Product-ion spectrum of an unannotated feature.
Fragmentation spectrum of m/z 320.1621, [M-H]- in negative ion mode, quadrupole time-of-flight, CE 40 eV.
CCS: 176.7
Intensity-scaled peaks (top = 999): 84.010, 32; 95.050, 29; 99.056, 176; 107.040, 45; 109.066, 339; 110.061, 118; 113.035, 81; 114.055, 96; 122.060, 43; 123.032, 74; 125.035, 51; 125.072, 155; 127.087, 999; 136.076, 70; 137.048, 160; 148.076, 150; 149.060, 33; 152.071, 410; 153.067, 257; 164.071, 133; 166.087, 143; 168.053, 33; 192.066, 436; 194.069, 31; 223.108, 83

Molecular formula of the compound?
C16H23N3O4
Can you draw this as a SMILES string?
CCCc1occc1C(=O)NCC(=O)N1CCCC1C(=O)NC
